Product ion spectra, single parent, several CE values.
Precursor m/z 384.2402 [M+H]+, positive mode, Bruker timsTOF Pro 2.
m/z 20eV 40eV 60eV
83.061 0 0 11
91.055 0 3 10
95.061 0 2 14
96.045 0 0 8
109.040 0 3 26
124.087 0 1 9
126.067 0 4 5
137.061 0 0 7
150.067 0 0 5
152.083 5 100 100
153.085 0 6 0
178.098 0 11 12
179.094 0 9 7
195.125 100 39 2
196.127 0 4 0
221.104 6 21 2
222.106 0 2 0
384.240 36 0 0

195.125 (C9H15N4O+) dominates at low energy and 152.083 (C7H10N3O+) at high energy.
Fragments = 221.104 C10H13N4O2+, 195.125 C9H15N4O+, 178.098 C9H12N3O+, 152.083 C7H10N3O+, 109.040 C5H5N2O+, 95.061 C5H7N2+, 91.055 C7H7+, 83.061 C4H7N2+
Formula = C21H29N5O2
Smiles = COc1ccnc(N2CCN(C(=O)NCC(C)(C)Cc3ccccc3)CC2)n1
Name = N-(2,2-dimethyl-3-phenylpropyl)-4-(4-methoxypyrimidin-2-yl)piperazine-1-carboxamide
